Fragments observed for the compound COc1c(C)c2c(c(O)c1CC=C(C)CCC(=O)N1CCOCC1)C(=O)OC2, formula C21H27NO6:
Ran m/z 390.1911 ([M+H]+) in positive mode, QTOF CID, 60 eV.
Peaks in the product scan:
strong (>30%): 159.0450 [C10H7O2+]
medium (5-30%): 77.0390 [C6H5+] 88.0760 [C4H10NO+] 91.0550 [C7H7+] 103.0550 [C8H7+] 131.0498 [C9H7O+] 207.0657 [C11H11O4+]
weak (<5%): 114.0558 [C5H8NO2+] 177.0557 [C10H9O3+] 179.0708 [C10H11O3+] 195.0656 [C10H11O4+] 270.0874
